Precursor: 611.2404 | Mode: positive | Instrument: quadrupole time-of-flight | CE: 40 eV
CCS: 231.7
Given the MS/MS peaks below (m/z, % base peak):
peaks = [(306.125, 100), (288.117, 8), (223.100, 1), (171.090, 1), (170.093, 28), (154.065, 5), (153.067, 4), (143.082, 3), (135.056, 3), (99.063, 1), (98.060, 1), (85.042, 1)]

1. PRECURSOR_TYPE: [2M+H]+
2. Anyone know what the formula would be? C15H16FN3O3
3. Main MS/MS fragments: 306.125 C15H17FN3O3+; 170.093 C7H12N3O2+; 154.065 C11H8N+
4. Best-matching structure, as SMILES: O=C(Cc1ccccc1F)NC1COCC1Oc1cn[nH]c1
